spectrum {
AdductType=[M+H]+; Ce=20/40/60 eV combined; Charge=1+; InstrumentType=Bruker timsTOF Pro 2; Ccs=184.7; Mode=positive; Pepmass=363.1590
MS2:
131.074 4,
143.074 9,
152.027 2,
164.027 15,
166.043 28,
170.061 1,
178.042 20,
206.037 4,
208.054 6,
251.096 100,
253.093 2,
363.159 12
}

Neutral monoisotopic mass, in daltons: 362.1510
Elemental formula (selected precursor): C18H24ClN4O2+
Which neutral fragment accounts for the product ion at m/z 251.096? C5H8N2O
What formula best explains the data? C18H23ClN4O2
What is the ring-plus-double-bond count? 9
Structure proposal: C(C)(C)c1nnc(CN2CC(CC(=O)N(C)C)c3cc(Cl)ccc32)o1
